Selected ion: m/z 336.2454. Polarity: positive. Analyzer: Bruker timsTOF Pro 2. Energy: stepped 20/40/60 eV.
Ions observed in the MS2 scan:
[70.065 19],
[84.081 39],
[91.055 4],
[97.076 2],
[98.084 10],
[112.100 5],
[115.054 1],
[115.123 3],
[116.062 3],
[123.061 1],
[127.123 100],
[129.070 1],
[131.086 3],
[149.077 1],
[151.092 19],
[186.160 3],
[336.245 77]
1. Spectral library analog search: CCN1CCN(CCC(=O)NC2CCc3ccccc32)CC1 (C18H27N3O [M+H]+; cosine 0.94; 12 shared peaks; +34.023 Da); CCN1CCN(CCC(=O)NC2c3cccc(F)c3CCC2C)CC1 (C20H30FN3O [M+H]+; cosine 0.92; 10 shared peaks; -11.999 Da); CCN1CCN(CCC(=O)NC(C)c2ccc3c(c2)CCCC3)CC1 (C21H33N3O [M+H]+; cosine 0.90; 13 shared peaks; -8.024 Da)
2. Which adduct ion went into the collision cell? [M+H]+
3. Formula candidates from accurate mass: C21H34ClN (+0.4 ppm), C19H30FN3O (+2.5 ppm), C19H33N3S (-4.2 ppm), C14H33N5O2S (+7.8 ppm); 12 CHNOPSFCl formulas within 10 ppm
4. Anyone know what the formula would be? C19H30FN3O
5. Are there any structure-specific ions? 91.055 = benzyl/tropylium
6. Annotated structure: CCN1CCN(CCC(=O)NC(C)c2cc(C)c(F)c(C)c2)CC1
